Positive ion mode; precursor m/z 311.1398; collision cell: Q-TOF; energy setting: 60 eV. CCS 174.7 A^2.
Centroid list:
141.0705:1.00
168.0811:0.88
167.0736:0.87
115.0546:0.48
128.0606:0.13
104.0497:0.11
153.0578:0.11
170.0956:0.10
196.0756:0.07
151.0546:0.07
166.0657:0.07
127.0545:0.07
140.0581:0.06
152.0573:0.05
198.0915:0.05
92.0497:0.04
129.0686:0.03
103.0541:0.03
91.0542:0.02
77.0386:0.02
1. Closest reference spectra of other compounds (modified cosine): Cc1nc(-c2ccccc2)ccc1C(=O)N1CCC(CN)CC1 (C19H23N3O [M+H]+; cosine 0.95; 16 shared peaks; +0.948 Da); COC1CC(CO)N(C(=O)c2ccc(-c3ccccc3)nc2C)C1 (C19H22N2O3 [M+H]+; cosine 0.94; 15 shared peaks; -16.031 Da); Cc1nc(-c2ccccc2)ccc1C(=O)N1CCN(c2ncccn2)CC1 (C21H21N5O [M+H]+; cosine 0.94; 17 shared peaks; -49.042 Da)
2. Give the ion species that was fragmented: [M+H]+
3. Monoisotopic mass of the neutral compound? 310.1317
4. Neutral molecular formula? C18H18N2O3
5. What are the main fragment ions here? 170.0956 C12H12N+; 168.0811 C12H10N+; 167.0736 C12H9N+; 153.0578 C11H7N+; 104.0497 C7H6N+
6. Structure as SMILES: Cc1nc(-c2ccccc2)ccc1C(=O)N1CCCC1C(=O)O
